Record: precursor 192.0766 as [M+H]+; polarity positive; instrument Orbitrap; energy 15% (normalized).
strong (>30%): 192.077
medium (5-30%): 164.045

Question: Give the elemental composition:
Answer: C9H9N3O2
Question: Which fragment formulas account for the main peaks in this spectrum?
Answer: 164.045 C7H6N3O2+
Question: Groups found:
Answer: carboxylic acid, benzene ring
Question: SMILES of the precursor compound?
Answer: CCn1nnc2cc(C(=O)O)ccc21
